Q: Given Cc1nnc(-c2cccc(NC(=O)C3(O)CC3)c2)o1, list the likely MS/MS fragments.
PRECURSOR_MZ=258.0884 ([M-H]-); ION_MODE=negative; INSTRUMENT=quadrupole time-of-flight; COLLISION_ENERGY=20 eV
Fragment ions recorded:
#m/z,Abund %,annotation
117.0461,9,C7H5N2-
173.0720,2,
174.0677,87,C9H8N3O-
175.0669,2,
187.0875,14,
201.0663,50,
230.0933,2,C12H12N3O2-
258.0890,100,C13H12N3O3-
